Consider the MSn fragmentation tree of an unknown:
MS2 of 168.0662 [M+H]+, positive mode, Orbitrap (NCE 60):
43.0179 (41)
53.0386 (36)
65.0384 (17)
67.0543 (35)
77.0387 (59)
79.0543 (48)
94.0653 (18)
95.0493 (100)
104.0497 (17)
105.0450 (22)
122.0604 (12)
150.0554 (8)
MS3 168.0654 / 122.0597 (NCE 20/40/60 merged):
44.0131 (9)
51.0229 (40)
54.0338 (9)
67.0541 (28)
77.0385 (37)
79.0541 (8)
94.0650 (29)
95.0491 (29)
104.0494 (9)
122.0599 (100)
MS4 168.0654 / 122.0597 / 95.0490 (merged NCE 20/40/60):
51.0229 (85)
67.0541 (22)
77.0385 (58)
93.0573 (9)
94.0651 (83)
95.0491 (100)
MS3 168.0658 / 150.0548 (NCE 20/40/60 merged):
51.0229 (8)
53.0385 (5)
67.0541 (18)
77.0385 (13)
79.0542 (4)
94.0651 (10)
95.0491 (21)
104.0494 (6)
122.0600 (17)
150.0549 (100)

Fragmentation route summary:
C8H10NO3+, minus CH2O2 gives C7H8NO+, minus CHN gives C6H7O+
C8H10NO3+, minus H2O gives C8H8NO2+
FORMULA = C8H9NO3
SMILES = Cc1cc(=O)[nH]c(C)c1C(=O)O
